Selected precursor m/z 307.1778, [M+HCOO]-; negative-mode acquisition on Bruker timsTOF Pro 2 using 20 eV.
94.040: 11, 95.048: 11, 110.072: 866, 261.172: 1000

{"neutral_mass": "262.1794", "candidate_formulas": "C14H22N4O (+0.9 ppm), C14H30S2 (+2.7 ppm), C13H27ClN2O (-6.1 ppm), C7H19FN10 (+6.8 ppm); 7 CHNOPSFCl formulas within 10 ppm", "formula": "C14H22N4O", "groups": "amide", "smiles": "CC(C)c1nncn1CCNC(=O)C1CC1C1CC1"}
